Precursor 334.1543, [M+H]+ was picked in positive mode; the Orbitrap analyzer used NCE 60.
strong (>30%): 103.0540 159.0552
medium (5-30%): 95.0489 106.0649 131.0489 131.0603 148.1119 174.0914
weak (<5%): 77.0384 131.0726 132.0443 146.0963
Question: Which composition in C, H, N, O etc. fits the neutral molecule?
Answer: C20H19N3O2
Question: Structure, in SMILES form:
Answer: c1ccc2c(=O)[nH]nc(CC(=O)N3CC(C)Cc4ccccc43)c2c1
